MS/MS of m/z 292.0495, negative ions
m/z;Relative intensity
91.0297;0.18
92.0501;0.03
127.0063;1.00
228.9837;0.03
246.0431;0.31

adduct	[M+HCOO]-
formula	C12H10ClN3O
fragments	246.0431 C12H9ClN3O-; 127.0063 C5H4ClN2-; 91.0297 C5H3N2-
neutral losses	CH2O2 (formic acid from the adduct) to 246.0431
class	Halopyridines
smiles	O=C(Nc1ccccc1)Nc1ccnc(Cl)c1
name	Forchlorfenuron
instrument	Orbitrap ID-X
collision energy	NCE 15/20/60 merged
